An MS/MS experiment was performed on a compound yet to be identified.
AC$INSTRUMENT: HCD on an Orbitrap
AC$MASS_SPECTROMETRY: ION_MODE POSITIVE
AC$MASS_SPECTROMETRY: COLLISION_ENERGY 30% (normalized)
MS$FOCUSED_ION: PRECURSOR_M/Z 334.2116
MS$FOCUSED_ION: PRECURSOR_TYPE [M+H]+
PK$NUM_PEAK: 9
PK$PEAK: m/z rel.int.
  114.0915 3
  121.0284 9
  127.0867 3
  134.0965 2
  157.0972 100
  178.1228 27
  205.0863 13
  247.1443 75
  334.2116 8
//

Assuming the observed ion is [M+H]+, M is 334.2116 - 1.0073 = 333.2043 Da.
5 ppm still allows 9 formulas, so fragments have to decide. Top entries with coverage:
C13H28ClN7O -0.2 ppm, 35%
C12H28N7O2P +0.3 ppm, 90%
C11H24FN9O2 +1.9 ppm, 90%
C18H27N3O3 -2.8 ppm, 100%
Final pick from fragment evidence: C18H27N3O3, at -2.8 ppm, RDBE 7.
Product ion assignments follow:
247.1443 C14H19N2O2+, loss of morpholine (C4H9NO)
178.1228 C11H16NO+, loss of C7H12N2O2
157.0972 C7H13N2O2+, loss of C11H15NO
127.0867 C6H11N2O+, loss of C12H17NO2
So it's O=C(NCCN1CCOCC1)N1CCCOC(c2ccccc2)C1, which fits C18H27N3O3.
